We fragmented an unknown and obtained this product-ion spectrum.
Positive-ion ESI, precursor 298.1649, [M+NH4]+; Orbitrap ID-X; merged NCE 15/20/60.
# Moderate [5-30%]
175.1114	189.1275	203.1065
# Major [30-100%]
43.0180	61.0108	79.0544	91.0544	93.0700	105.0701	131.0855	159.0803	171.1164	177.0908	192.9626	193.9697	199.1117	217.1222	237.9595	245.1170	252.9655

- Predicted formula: C15H20O5
- Give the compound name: Artemisitene
- SMILES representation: C=C1C(=O)OC2OC3(C)CCC4C(C)CCC1C24OO3
- Source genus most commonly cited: Artemisia
